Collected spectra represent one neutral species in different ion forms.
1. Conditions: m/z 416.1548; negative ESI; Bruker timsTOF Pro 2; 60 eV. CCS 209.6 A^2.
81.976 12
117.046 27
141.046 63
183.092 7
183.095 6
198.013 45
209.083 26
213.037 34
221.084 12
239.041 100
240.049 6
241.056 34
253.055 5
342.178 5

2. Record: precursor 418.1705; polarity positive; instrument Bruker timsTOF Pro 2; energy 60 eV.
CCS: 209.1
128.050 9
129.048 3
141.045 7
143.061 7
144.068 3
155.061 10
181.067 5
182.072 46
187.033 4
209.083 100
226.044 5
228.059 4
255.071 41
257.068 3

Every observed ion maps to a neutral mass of 417.1621 from 416.1548 as [M-H]-, 417.1632 from 418.1705 as [M+H]+.
FORMULA: C23H23N5OS
FRAGMENTS: from the [M+H]+ precursor, 255.071 C13H11N4S+, 226.044 C12H8N3S+, 209.083 C12H9N4+, 128.050 C9H6N+
SMILES: Cc1cc(C)c(NC(=O)CSc2nc(C)nc3c2cnn3-c2ccccc2)c(C)c1
